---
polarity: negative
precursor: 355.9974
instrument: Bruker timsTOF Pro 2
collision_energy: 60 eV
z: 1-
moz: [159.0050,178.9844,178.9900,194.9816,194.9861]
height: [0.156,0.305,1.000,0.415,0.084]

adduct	[M-H]-
candidate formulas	C10H13ClF5NOS2 (-0.1 ppm), C12H11ClF3NO4S (-0.7 ppm), C13H7ClF3N5S (-4.5 ppm), C9H13FN3O5PS2 (+8.0 ppm), C8H15ClF2NO6PS (+9.1 ppm); 141 CHNOPSFCl formulas within 10 ppm
formula	C12H11ClF3NO4S
smiles	O=S(=O)(c1cc(Cl)ccc1C(F)(F)F)N1CCCC1C(=O)O
